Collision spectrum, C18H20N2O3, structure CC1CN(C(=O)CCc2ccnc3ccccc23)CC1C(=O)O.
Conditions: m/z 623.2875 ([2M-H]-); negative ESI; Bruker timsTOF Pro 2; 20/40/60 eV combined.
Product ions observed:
abundant [above 30% of base peak]: 311.1407
less abundant [5-30%]: 128.0717 156.0820 199.0880 267.1510
